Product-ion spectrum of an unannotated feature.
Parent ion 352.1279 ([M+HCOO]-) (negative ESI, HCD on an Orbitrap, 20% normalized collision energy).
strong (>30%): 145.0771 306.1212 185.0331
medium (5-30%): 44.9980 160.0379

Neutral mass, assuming [M+HCOO]-: 352.1279 - 44.9982 = 307.1297 Da.
Formula: C16H16F3N3, +0.2 ppm, RDBE 9 (one of 11 candidates at 5 ppm).
Main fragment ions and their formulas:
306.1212 C16H15F3N3-, loss of formic acid from the adduct (CH2O2)
185.0331 C8H4F3N2-, loss of C9H13NO2
145.0771 C9H9N2-, loss of C8H8F3NO2
Substructures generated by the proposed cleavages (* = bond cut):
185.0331 *C(N)=Nc1ccccc1C(F)(F)F
145.0771 *N=C(*)Nc1cc(C)cc(C)c1
These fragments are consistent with 1A-116, C16H16F3N3 (Cc1cc(C)cc(NC(N)=Nc2ccccc2C(F)(F)F)c1).
